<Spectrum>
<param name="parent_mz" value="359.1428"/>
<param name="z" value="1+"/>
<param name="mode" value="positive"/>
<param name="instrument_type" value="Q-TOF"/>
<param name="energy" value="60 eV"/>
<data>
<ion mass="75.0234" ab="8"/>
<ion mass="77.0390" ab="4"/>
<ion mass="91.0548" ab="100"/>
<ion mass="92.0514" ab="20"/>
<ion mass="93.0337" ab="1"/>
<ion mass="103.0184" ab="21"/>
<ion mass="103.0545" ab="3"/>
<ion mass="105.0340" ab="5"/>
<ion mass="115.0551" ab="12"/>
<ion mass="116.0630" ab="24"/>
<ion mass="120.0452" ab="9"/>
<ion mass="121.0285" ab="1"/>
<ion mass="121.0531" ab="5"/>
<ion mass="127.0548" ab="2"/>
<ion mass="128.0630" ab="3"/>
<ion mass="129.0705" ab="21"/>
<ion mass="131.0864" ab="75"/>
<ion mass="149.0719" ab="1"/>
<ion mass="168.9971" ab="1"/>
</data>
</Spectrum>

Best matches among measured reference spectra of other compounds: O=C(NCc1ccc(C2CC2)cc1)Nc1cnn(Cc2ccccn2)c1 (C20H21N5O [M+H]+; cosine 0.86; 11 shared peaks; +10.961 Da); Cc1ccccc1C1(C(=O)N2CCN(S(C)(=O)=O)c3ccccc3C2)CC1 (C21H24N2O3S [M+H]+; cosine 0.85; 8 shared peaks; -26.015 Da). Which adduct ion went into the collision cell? [M+H]+. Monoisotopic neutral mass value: 358.1351. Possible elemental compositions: C19H22N2O3S (+1.1 ppm), C11H19ClN10O2 (-7.2 ppm), C12H27N2O6PS (+7.8 ppm), C15H18N8OS (+8.6 ppm); 91 CHNOPSFCl formulas within 10 ppm. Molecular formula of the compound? C19H22N2O3S. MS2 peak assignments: 131.0864 C10H11+; 116.0630 C9H8+; 91.0548 C7H7+. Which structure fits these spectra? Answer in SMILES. CN(C)S(=O)(=O)c1cccc(C(=O)NC2(C)Cc3ccccc3C2)c1.
